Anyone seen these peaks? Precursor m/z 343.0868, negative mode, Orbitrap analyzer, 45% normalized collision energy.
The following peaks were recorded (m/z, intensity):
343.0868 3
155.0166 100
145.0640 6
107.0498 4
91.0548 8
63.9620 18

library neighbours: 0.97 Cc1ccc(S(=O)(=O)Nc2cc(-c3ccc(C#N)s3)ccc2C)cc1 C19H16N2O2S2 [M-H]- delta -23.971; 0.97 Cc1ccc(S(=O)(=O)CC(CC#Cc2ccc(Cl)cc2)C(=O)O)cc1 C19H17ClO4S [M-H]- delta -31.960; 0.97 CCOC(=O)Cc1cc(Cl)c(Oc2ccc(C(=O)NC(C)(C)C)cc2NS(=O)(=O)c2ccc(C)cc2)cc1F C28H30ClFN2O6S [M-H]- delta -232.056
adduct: [M-H]-
formula: C16H16N4O3S
fragments: 155.0166 C7H7O2S-; 145.0640 C8H7N3-; 91.0548 C7H7-; 63.9620 O2S-
smiles: Cc1ccc(S(=O)(=O)Nc2cccc(-n3cn[nH]c3=O)c2C)cc1
